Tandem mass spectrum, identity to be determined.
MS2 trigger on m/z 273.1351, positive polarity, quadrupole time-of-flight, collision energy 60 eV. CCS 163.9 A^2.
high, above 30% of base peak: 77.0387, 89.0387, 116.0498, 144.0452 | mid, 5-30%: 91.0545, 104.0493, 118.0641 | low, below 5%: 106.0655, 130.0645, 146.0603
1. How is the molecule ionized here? [M+H]+
2. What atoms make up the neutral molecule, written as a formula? C14H16N4O2
3. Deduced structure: O=C(NCC1CCOC1)c1cn(-c2ccccc2)nn1
